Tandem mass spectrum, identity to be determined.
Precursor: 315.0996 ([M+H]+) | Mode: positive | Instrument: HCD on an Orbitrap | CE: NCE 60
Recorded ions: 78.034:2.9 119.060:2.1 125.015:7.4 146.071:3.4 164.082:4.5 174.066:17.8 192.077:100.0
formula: C16H15ClN4O
smiles: Cc1cc(C)n2ncc(C(=O)NCc3ccc(Cl)cc3)c2n1
